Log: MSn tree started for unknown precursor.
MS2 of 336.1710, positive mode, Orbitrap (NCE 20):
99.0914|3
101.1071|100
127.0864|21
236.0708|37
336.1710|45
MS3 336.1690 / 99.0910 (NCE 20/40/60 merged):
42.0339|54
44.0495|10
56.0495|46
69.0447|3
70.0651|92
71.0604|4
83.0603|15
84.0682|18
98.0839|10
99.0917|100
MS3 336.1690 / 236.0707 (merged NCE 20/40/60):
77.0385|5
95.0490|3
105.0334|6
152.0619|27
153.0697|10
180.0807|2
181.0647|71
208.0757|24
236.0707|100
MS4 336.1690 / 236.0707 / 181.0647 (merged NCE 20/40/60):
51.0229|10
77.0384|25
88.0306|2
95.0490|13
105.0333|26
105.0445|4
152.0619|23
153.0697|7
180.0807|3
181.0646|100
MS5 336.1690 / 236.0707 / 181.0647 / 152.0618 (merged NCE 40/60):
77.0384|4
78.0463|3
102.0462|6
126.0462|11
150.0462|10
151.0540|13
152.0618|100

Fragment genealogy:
C20H22N3O2+, minus C15H11NO2 gives C5H11N2+
C20H22N3O2+, minus C5H12N2 gives C15H10NO2+, minus C2HNO gives C13H9O+, minus CHO gives C12H8+
Which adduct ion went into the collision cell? [M+H]+. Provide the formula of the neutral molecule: C20H21N3O2. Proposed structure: c1ccc(Oc2ccc3[nH]c(C(=O)N4CCN(C)CC4)cc3c2)cc1.
